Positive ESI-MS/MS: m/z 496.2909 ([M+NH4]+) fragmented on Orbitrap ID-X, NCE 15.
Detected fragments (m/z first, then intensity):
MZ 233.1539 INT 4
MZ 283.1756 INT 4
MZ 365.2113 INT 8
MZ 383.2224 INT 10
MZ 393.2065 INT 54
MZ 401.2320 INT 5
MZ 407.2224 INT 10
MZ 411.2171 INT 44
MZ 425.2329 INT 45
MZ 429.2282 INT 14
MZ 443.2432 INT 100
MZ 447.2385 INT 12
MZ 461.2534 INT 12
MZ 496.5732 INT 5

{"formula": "C26H38O8", "groups": "carboxylic acid, ester, ketone, alcohol, methoxy", "smiles": "C=C1CC2C(C)(CCC(=O)O)C(C(C)(C)O)CCC2(C)C2(C(=O)OC)C(=O)C(C)(O)C(=O)C12C"}
